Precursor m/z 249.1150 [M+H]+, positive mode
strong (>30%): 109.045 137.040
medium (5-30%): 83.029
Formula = C12H13FN4O
Fragments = 137.040 C8H6FO+; 109.045 C7H6F+
Diagnostic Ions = 109.045 = fluorobenzyl
Smiles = Cc1ccc(F)cc1C(=O)Nc1nnc(C)n1C
Instrument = Bruker timsTOF Pro 2
Collision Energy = 40 eV
Ccs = 156.0
